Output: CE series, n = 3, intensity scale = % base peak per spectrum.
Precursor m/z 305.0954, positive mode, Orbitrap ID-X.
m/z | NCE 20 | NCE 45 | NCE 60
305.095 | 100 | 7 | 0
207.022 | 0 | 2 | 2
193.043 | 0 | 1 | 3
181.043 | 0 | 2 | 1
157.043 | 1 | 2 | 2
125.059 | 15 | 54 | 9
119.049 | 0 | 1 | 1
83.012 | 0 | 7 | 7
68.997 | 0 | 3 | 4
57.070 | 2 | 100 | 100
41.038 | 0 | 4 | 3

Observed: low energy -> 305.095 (C15H17N2O3S+) base peak; high energy -> 57.070 (C4H9+) base peak.
{"adduct": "[M+H]+", "formula": "C15H16N2O3S", "smiles": "C(CC)Cc1c(O)nc2sc3cc(OC)ccc3n2c1=O", "name": "3-butyl-2-hydroxy-8-methoxy-4H-pyrimido[2,1-b][1,3]benzothiazol-4-one"}
